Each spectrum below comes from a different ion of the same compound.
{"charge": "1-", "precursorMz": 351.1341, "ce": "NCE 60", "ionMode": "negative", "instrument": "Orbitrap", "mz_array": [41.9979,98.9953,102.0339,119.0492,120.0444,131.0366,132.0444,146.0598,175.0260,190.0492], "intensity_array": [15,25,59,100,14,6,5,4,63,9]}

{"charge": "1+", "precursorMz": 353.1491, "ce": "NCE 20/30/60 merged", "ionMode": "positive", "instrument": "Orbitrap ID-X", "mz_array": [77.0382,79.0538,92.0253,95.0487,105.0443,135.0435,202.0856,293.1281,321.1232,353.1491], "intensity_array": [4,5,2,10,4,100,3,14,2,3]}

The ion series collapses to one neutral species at 352.1414 from 351.1341 as [M-H]-, 352.1418 from 353.1491 as [M+H]+.
What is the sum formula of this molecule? C20H20N2O4. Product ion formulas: from the [M-H]- precursor, 190.0492 C10H8NO3-; 120.0444 C7H6NO-; 119.0492 C8H7O-; 102.0339 C7H4N-; 41.9979 CNO-. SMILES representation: COC(=O)C(Cc1c[nH]c2ccccc12)NC(=O)c1ccccc1OC.
